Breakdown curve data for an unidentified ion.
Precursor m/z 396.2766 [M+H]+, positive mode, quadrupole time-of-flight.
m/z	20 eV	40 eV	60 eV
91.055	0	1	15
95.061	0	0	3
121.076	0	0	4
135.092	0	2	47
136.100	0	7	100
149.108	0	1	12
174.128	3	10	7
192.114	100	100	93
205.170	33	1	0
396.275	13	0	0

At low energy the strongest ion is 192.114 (C10H14N3O+), but at high energy 136.100 (C8H12N2+) outgrows it.
Deduce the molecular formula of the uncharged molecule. C23H33N5O
Output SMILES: O=C(NCC1CCCn2cc(C)nc21)N(C)C1CCCN(Cc2ccccc2)C1
Substance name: 1-(1-benzylpiperidin-3-yl)-1-methyl-3-({2-methyl-5H,6H,7H,8H-imidazo[1,2-a]pyridin-8-yl}methyl)urea
